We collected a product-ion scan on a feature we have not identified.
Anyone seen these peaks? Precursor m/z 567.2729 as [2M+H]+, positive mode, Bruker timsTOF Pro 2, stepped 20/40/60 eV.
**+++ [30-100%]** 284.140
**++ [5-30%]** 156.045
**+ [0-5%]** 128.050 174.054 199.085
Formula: C16H17N3O2
Smiles: CC1CC(=O)NCCN1C(=O)c1cncc2ccccc12
